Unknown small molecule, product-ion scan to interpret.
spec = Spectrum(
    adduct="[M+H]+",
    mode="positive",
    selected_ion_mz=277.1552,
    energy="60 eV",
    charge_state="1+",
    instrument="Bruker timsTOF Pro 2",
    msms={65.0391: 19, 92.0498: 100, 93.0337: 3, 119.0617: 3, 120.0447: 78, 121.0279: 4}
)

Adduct [M+H]+ -> M = 277.1552 - 1.0073 = 276.1479 Da
How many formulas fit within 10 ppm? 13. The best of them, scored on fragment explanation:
C8H20N8OS -0.6 ppm, 61%
C15H20N2O3 +1.9 ppm, 100%
C9H21N6O2P +5.7 ppm, 62%
C13H17FN6 -7.1 ppm, 100%
C8H17FN8O2 +7.5 ppm, 62%
NOTE: C15H20N2O3 and C13H17FN6 tie on coverage -> reporting C15H20N2O3 (+1.9 ppm, RDBE 7)
Annotated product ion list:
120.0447 C7H6NO+, loss of C8H15NO2
93.0337 C6H5O+, loss of C9H16N2O2
92.0498 C6H6N+, loss of C9H15NO3
65.0391 C5H5+, loss of C10H16N2O3
Final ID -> CC(=O)Nc1ccc(C(=O)N2C(C)COCC2C)cc1 | C15H20N2O3
Stereochemistry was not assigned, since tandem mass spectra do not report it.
